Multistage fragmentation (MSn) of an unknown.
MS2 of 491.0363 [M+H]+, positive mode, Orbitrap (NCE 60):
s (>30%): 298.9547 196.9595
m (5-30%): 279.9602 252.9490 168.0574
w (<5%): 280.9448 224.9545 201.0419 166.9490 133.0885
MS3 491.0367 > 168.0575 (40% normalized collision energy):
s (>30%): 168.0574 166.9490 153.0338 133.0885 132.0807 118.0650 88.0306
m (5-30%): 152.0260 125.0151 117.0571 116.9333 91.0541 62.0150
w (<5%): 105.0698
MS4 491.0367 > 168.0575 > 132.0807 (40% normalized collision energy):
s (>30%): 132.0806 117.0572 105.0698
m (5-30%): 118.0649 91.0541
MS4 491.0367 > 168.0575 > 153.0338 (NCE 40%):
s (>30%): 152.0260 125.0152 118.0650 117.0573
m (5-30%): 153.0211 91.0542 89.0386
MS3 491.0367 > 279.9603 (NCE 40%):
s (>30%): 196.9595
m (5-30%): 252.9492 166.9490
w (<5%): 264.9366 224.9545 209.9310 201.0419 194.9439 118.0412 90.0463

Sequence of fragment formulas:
C22H21BrClN2O4+ -(C13H10BrNO4)-> C9H11ClN+ -(ClH)-> C9H10N+
C22H21BrClN2O4+ -(C13H10BrNO4)-> C9H11ClN+ -(CH3)-> C8H8ClN+
C22H21BrClN2O4+ -(C11H14ClNO)-> C11H7BrNO3+
FORMULA: C22H20BrClN2O4
SMILES: COc1cc(Br)cc2cc(C(=O)N3CCN(c4ccc(C)c(Cl)c4)CC3)c(=O)oc12
